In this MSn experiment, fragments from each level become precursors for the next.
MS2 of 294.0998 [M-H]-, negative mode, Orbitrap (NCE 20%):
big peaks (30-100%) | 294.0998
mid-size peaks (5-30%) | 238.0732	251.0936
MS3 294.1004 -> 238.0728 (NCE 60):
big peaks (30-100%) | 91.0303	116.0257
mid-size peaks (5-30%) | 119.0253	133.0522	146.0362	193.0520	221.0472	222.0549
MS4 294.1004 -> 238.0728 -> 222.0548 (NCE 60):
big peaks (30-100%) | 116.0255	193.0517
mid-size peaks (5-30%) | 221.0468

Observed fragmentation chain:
C15H12N5O2- -(C3H4O)-> C12H8N5O- -(H2N)-> C12H6N4O-
Q: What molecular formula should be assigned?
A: C15H13N5O2
Q: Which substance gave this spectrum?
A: 2-methyl-6-({7H-pyrrolo[2,3-d]pyrimidin-4-yl}amino)-3,4-dihydro-2H-1,4-benzoxazin-3-one
Q: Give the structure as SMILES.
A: CC1Oc2ccc(Nc3ncnc4[nH]ccc34)cc2NC1=O
